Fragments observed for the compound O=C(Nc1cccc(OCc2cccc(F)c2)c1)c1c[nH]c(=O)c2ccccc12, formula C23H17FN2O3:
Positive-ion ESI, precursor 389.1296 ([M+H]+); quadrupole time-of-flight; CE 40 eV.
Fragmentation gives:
M/Z|Relative intensity
83.0287|21
109.0459|1000
144.0450|64
146.0621|25
172.0400|613
218.0983|50
254.0986|66
Collision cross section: 182.2
